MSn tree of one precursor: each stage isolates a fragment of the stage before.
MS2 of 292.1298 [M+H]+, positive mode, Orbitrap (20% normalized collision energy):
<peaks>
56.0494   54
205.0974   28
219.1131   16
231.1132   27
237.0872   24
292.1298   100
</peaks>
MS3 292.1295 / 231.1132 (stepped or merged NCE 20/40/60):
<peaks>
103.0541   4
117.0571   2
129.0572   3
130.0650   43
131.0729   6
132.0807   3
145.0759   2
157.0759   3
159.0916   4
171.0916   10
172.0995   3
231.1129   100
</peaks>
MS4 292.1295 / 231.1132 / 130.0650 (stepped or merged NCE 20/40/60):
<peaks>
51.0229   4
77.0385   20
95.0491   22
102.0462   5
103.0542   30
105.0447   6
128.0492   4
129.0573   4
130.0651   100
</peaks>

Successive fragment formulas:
C14H18N3O4+, minus CH3NO2 gives C13H15N2O2+, minus C4H7NO2 gives C9H8N+
Q: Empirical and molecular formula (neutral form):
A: C14H17N3O4
Q: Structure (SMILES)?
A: NCC1CN(c2ccc(N3CCOCC3=O)cc2)C(=O)O1
